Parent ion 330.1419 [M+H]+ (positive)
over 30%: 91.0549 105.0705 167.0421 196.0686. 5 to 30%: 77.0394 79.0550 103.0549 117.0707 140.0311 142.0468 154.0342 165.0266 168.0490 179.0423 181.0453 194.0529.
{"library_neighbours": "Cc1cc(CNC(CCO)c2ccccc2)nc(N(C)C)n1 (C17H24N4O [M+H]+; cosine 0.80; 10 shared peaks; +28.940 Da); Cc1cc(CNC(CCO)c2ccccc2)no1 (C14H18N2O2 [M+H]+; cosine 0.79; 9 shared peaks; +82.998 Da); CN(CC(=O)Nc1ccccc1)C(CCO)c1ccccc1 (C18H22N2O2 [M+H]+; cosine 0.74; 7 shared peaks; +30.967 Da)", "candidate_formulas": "C18H17F2N3O (+2.0 ppm), C11H25FN3O3PS (+2.4 ppm), C12H19N5O6 (+3.3 ppm), C12H27NO5S2 (+4.7 ppm), C12H28ClN3OS2 (-4.9 ppm); 45 CHNOPSFCl formulas within 10 ppm", "formula": "C18H17F2N3O", "smiles": "CN(c1ncnc2cc(F)c(F)cc12)C(CCO)c1ccccc1", "instrument": "Bruker timsTOF Pro 2", "collision_energy": "60 eV", "ccs": "173.3"}
